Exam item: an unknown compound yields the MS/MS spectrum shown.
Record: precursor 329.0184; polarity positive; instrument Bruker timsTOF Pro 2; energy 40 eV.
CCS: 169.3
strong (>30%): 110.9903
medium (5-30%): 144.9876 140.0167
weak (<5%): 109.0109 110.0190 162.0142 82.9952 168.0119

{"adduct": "[M+H]+", "neutral_mass": "328.0107", "fragments": "144.9876 C6H6ClS+, 140.0167 C6H6NOS+, 110.9903 C5H3OS+", "formula": "C13H13ClN2O2S2", "groups": "amide; thiophene; aryl chloride", "smiles": "c1(Cl)ccc(CCNC(=O)CNC(=O)c2cccs2)s1"}
